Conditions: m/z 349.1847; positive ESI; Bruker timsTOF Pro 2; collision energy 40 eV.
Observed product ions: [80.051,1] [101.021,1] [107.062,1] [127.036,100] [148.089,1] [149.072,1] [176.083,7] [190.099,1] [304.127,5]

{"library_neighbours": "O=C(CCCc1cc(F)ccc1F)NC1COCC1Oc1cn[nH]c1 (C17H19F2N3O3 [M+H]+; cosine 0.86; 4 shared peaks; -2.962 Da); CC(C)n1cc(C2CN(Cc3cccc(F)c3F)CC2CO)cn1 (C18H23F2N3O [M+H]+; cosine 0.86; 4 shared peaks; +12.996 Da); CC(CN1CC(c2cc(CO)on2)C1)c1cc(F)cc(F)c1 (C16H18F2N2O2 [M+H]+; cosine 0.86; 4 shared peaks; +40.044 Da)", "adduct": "[M+H]+", "candidate_formulas": "C18H22F2N4O (+3.6 ppm), C10H26F2N6O3S (+5.5 ppm), C14H25FN4O5 (-10.0 ppm); 42 CHNOPSFCl formulas within 10 ppm", "formula": "C18H22F2N4O", "precursor_ion": "C18H23F2N4O+", "groups": "amide; tertiary amine; benzene ring; pyridine; aryl fluoride", "smiles": "CNc1cc(C(=O)N(CCN(C)C)Cc2ccc(F)c(F)c2)ccn1"}
